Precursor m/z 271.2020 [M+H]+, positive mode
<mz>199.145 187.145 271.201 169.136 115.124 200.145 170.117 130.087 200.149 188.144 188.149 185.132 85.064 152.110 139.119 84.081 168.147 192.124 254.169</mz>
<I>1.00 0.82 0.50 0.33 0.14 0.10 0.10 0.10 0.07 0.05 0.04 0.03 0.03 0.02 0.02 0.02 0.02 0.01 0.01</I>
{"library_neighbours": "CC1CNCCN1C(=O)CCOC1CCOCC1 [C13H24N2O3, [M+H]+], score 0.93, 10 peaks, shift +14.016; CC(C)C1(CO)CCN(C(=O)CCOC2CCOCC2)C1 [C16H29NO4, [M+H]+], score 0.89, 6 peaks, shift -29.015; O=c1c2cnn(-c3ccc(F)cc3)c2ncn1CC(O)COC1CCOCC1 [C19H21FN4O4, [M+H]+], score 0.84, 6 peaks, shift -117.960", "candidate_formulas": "C14H26N2O3 (+1.4 ppm), C7H23FN8O2 (+7.1 ppm), C12H23FN6 (-7.8 ppm), C14H26F4 (-8.7 ppm)", "formula": "C14H26N2O3", "precursor_ion": "C14H27N2O3+", "fragments": "199.145 C10H19N2O2+, 187.145 C9H19N2O2+, 170.117 C9H16NO2+, 169.136 C9H17N2O+, 130.087 C6H12NO2+, 115.124 C6H15N2+", "groups": "amide; secondary amine; piperazine", "smiles": "CC1CN(C(=O)CCOC2CCOCC2)CC(C)N1", "instrument": "Bruker timsTOF Pro 2", "collision_energy": "20 eV", "ccs": "168.1"}
